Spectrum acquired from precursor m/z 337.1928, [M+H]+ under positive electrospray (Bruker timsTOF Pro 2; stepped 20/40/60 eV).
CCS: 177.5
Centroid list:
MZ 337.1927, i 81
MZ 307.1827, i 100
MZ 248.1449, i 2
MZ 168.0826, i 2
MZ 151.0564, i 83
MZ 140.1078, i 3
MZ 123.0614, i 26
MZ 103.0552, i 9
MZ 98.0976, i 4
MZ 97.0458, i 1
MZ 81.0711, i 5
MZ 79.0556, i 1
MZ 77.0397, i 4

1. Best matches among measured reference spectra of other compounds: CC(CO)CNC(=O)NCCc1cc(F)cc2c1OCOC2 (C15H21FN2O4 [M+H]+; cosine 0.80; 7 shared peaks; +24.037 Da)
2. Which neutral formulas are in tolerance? C18H25FN2O3 (+1.8 ppm), C16H27F3N2S (+2.4 ppm), C8H23F3N8O3 (+3.0 ppm), C15H29FN2O3S (-8.2 ppm); 32 CHNOPSFCl formulas within 10 ppm
3. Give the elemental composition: C18H25FN2O3
4. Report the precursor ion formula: C18H26FN2O3+
5. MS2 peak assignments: 307.1827 C17H24FN2O2+, 151.0564 C9H8FO+, 123.0614 C8H8F+
6. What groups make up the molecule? amide; secondary amine; benzene ring; aryl fluoride
7. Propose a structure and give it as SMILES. CC(=O)NC1CCC(NCCc2cc(F)cc3c2OCOC3)CC1
8. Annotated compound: N-(4-{[2-(6-fluoro-2,4-dihydro-1,3-benzodioxin-8-yl)ethyl]amino}cyclohexyl)acetamide
